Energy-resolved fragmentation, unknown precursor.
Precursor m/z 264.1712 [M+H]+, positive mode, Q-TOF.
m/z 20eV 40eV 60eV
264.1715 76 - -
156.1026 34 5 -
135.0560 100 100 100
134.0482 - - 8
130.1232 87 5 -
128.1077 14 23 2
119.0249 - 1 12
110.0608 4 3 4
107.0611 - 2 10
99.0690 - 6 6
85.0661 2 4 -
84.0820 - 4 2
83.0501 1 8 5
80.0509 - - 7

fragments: 156.1026 C8H14NO2+, 135.0560 C7H7N2O+, 130.1232 C7H16NO+, 128.1077 C7H14NO+, 119.0249 C6H3N2O+, 107.0611 C6H7N2+
formula: C14H21N3O2
smiles: Cc1cnccc1NC(=O)N(CC)CC1CCCO1
